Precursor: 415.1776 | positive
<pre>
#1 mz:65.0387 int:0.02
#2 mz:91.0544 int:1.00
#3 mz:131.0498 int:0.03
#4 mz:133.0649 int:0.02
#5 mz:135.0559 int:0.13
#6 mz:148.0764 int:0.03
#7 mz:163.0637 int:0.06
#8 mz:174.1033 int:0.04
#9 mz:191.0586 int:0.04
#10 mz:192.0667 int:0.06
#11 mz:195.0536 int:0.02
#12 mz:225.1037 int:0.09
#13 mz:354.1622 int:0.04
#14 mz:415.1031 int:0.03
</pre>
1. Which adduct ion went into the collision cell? [M+H]+
2. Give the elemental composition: C24H22N4O3
3. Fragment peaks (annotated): 192.0667 C10H10NO3+, 163.0637 C9H9NO2+, 131.0498 C9H7O+, 91.0544 C7H7+
4. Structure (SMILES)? CC(NC(=O)OCc1ccccc1)c1ccc(C(=O)Nc2ccnc3[nH]ccc23)cc1
5. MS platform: Orbitrap ID-X
6. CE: NCE 45
